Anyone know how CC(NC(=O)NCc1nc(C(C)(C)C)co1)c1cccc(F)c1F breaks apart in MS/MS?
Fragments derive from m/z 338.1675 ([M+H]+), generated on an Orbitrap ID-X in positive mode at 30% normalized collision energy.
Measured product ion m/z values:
110.0961 (108), 138.0909 (1000), 141.0507 (141), 155.1174 (849), 181.0969 (132).
